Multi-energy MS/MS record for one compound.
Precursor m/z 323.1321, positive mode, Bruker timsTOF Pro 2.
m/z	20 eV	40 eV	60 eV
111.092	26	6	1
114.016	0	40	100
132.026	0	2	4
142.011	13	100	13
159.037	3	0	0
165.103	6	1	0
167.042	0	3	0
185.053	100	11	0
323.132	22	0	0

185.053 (C8H7F2N2O+) rules the low-energy spectrum, and 114.016 (C5H2F2N+) rules the high-energy one.
Adduct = [M+H]+
Formula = C15H16F2N4O2
Smiles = CC(NC(=O)c1ncc(F)cc1F)c1nc(C2CCCC2)no1
